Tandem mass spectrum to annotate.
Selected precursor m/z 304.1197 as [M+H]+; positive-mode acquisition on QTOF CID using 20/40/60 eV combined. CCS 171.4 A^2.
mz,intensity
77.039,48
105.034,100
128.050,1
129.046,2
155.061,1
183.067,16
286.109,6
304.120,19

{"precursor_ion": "C17H14N5O+", "neutral_losses": "H2O (water) to 286.109", "diagnostic_ions": "105.034 = benzoyl; 77.039 = phenyl", "formula": "C17H13N5O", "rdbe": "14", "smiles": "O=C(NCc1nc2c3ccccc3ncn2n1)c1ccccc1"}
